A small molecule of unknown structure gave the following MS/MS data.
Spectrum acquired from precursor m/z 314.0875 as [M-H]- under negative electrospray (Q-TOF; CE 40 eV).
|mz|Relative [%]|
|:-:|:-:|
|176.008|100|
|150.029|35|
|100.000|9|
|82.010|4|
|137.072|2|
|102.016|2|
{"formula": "C12H12F3N5O2", "groups": "amide, pyrazole, trifluoromethyl", "smiles": "Cc1nn(C)c(=O)c(C(=O)Nc2cc(C(F)(F)F)n[nH]2)c1C"}
